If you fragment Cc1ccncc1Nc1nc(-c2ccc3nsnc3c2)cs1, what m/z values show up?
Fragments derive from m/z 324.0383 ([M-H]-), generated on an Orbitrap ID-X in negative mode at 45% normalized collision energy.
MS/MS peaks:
57.9751 5
132.0560 100
148.0091 3
192.9890 7
230.9795 6 [C9H3N4S2-]
231.9873 42 [C9H4N4S2-]
290.0497 9
324.0375 22 [C15H10N5S2-]
